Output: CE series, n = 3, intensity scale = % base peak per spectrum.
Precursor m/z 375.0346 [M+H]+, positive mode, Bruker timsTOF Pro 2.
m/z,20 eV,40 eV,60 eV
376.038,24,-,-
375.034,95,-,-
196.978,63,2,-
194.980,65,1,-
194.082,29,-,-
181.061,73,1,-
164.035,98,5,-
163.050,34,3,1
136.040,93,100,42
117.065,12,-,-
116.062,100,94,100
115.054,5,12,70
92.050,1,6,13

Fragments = 194.980 C9H8Br+; 181.061 C8H9N2O3+; 164.035 C8H6NO3+; 163.050 C8H7N2O2+; 136.040 C7H6NO2+; 116.062 C9H8+; 115.054 C9H7+; 92.050 C6H6N+
Formula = C17H15BrN2O3
Smiles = COC(=O)c1ccc(C(=O)NC2(c3ccc(Br)cc3)CC2)nc1
